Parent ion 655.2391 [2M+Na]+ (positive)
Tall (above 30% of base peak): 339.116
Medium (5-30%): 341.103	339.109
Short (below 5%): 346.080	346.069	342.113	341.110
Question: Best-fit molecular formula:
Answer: C17H20N2O2S
Question: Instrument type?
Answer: Bruker timsTOF Pro 2
Question: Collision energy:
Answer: 20 eV
Question: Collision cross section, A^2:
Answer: 255.4
